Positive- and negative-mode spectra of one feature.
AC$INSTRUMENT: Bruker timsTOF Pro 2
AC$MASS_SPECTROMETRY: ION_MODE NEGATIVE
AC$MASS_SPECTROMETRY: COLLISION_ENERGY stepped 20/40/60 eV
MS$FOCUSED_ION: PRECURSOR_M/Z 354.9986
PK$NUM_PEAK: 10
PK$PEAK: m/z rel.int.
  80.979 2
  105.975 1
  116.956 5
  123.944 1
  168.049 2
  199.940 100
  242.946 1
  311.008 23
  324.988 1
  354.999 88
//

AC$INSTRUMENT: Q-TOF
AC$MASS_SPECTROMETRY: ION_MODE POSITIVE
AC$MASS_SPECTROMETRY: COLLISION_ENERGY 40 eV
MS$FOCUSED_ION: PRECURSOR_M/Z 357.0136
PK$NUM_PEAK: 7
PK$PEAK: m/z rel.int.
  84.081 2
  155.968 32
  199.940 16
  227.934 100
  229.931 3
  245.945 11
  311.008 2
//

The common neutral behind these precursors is 356.0059 from 354.9986 as [M-H]-; 356.0063 from 357.0136 as [M+H]+.
1. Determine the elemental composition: C14H13ClN2O3S2
2. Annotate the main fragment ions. from the [M+H]+ precursor, 227.934 C8H3ClNOS2+, 199.940 C7H3ClNS2+
3. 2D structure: CC1(C(=O)O)CCN(C(=O)c2csc(-c3ccc(Cl)s3)n2)C1
4. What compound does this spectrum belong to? 1-[2-(5-chlorothiophen-2-yl)-1,3-thiazole-4-carbonyl]-3-methylpyrrolidine-3-carboxylic acid
